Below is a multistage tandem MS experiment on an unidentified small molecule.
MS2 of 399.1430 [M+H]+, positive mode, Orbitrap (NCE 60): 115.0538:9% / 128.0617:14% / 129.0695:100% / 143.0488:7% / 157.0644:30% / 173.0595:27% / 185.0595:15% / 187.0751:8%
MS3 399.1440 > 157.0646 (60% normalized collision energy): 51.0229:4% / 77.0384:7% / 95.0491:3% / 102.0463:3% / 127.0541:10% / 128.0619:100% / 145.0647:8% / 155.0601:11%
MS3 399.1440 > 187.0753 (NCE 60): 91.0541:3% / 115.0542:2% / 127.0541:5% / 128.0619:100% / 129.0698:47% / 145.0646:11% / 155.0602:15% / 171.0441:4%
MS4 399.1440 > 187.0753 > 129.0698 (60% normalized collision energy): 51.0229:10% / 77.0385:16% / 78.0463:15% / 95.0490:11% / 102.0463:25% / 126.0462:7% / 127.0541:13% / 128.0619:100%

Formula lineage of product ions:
C22H23O7+ -(C11H14O6)-> C11H9O+
C22H23O7+ -(C10H12O5)-> C12H11O2+ -(C2H2O2)-> C10H9+
formula: C22H22O7
np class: Shikimates and Phenylpropanoids / Lignans / Arylnaphthalene and aryltetralin lignans
name: Deoxypodophyllotoxin
smiles: COc1cc(C2c3cc4c(cc3CC3COC(=O)C32)OCO4)cc(OC)c1OC
reported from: Anthriscus sylvestris, Podophyllum peltatum, Sinopodophyllum hexandrum, among others
